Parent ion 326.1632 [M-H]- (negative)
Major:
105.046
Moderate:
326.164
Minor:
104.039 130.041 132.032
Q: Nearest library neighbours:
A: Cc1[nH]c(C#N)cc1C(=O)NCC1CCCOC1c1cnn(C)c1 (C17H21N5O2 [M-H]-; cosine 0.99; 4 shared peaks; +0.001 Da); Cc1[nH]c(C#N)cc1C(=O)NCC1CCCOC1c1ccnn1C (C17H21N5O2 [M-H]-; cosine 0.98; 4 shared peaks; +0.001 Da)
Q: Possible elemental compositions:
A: C14H22FN5O3 (-0.6 ppm), C9H23ClFN9O (+2.0 ppm), C17H21N5O2 (+2.9 ppm), C14H27F2NO3S (+7.7 ppm), C10H26FN7S2 (+9.1 ppm); 29 CHNOPSFCl formulas within 10 ppm
Q: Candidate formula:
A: C17H21N5O2
Q: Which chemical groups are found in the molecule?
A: amide; nitrile; imidazole
Q: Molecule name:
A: 5-cyano-N-{[(2R,3S)-2-(1-ethyl-1H-imidazol-2-yl)oxolan-3-yl]methyl}-2-methyl-1H-pyrrole-3-carboxamide
Q: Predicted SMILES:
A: CCn1ccnc1C1OCCC1CNC(=O)c1cc(C#N)[nH]c1C
Q: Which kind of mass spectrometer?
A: Bruker timsTOF Pro 2
Q: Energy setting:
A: 40 eV
Q: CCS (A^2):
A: 177.4
